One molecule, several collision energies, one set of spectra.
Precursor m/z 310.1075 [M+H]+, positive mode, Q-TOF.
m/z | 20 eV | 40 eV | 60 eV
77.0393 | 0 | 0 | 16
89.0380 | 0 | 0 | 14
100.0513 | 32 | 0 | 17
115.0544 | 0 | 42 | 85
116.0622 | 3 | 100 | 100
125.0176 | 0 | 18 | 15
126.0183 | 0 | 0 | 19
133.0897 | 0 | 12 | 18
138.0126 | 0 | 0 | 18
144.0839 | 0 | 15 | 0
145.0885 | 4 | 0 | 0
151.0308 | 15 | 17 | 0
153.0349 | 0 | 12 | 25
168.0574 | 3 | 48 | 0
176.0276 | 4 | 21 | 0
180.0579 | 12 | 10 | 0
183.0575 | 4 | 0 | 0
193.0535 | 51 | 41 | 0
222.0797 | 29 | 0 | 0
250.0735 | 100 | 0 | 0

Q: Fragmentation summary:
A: 180.0579 C10H11ClN+; 176.0276 C10H7ClN+; 168.0574 C9H11ClN+; 151.0308 C9H8Cl+; 133.0897 C9H11N+; 125.0176 C7H6Cl+; 116.0622 C9H8+; 115.0544 C9H7+
Q: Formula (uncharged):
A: C13H16ClN5O2
Q: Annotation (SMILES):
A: Clc1ccc(C(OC)C(C)NC(=O)Cn2cnnn2)cc1
